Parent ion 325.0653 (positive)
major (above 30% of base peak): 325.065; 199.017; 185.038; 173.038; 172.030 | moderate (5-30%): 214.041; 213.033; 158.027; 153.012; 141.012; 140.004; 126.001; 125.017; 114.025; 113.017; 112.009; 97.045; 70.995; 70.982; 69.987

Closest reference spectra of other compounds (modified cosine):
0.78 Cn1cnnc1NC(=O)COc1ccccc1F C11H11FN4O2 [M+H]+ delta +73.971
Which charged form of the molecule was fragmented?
[M+H]+
Candidate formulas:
C14H13FN2O4S (+0.1 ppm), C22H9FO2 (-2.0 ppm), C11H11F3N2O6 (+3.4 ppm), C15H9FN6S (-4.1 ppm), C7H16ClF2N4O4P (+4.5 ppm); 48 CHNOPSFCl formulas within 5 ppm
Best-fit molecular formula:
C14H13FN2O4S
Identify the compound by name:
methyl 2-{[(2-fluorophenoxy)acetyl]amino}-4-methyl-1,3-thiazole-5-carboxylate
Give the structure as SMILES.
COC(=O)c1sc(NC(=O)COc2ccccc2F)nc1C
Which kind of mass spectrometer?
Orbitrap ID-X, MSn scans merged into one pseudo-MS2
Which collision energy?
stepped or merged NCE 20/30/40/60
